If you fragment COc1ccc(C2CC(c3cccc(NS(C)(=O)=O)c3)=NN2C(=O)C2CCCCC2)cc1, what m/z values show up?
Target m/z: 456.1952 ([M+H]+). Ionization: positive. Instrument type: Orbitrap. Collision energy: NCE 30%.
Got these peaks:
# big peaks, above 30% of base peak
238.0645 [C10H12N3O2S+]
# mid-size peaks, 5-30%
83.0852 [C6H11+]; 346.1225 [C17H20N3O3S+]
